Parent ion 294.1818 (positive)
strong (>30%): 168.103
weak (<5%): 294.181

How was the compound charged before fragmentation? [M+H]+. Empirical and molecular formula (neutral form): C15H23N3O3. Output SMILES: CCCCc1noc(CN2CC3CCCC3(C(=O)O)C2)n1. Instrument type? Bruker timsTOF Pro 2. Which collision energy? 20 eV. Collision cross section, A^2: 173.7.
